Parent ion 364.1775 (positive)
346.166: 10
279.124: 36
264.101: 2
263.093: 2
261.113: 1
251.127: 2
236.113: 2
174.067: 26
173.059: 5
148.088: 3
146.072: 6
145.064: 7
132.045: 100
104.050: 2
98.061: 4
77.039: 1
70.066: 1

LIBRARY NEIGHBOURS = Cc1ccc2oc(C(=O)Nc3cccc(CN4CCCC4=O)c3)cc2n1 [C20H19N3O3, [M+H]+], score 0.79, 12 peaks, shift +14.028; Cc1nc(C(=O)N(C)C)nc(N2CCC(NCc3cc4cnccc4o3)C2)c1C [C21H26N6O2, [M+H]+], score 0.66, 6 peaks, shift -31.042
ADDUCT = [M+H]+
NEUTRAL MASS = 363.1695
FORMULA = C20H21N5O2
NEUTRAL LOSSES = H2O (water) to 346.166
SMILES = Cn1nc(C)c2cc(C(=O)Nc3cccc(CN4CCCC4=O)c3)cnc21
NAME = 1,3-dimethyl-N-{3-[(2-oxopyrrolidin-1-yl)methyl]phenyl}-1H-pyrazolo[3,4-b]pyridine-5-carboxamide
INSTRUMENT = Bruker timsTOF Pro 2
COLLISION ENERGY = 40 eV
CCS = 183.4
